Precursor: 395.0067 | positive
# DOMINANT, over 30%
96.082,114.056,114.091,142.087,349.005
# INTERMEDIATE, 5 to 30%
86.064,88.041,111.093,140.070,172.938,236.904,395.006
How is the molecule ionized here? [M+H]+. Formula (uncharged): C13H16BrFN2O4S. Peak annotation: 349.005 C12H15BrFN2O2S+, 236.904 C6H3BrFO2S+, 142.087 C7H12NO2+, 140.070 C7H10NO2+, 114.091 C6H12NO+, 114.056 C5H8NO2+, 111.093 C6H11N2+, 96.082 C6H10N+. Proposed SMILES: O=C(O)CN1CCC(NS(=O)(=O)c2ccc(F)c(Br)c2)CC1. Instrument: Bruker timsTOF Pro 2. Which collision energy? 40 eV. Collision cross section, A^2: 185.1.
